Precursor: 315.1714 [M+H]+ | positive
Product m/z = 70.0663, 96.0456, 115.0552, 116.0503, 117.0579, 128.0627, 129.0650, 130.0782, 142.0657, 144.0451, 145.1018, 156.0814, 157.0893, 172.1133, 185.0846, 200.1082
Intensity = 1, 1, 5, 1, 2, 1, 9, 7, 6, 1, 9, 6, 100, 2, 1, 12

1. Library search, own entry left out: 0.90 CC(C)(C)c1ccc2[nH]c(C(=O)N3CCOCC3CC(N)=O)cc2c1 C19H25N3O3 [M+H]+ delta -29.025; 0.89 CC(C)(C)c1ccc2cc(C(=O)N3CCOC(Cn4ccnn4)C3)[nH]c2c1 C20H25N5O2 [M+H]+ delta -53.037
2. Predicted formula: C18H22N2O3
3. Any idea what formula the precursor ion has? C18H23N2O3+
4. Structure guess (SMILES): CC(C)(C)c1ccc2cc(C(=O)N3CCC(C(=O)O)C3)[nH]c2c1
5. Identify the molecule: 1-(6-tert-butyl-1H-indole-2-carbonyl)pyrrolidine-3-carboxylic acid
6. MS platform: Bruker timsTOF Pro 2
7. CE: 60 eV
8. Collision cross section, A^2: 183.7
